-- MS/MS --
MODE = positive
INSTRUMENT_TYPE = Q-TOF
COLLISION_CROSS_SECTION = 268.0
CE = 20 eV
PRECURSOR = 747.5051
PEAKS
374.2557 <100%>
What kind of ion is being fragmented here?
[2M+H]+
Neutral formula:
C20H31N5O2
Formula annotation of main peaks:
374.2557 C20H32N5O2+
